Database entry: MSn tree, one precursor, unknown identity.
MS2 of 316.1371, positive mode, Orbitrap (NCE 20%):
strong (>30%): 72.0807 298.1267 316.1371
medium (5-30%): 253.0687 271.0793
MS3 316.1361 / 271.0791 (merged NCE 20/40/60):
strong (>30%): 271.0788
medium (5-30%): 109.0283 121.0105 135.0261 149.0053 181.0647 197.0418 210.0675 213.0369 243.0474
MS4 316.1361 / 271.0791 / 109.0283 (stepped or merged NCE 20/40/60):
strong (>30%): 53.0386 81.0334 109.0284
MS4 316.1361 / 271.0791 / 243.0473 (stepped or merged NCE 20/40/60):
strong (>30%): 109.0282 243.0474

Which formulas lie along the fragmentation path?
C18H22NO2S+, minus C2H7N gives C16H15O2S+, minus C2H4 gives C14H11O2S+
Q: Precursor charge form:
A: [M+H]+
Q: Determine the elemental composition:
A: C18H21NO2S
Q: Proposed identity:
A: 6-[2-(dimethylamino)ethoxy]-10,11-dihydrodibenzo[b,f]thiepin-10-ol
Q: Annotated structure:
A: CN(C)CCOc1cccc2c1Sc1ccccc1CC2O
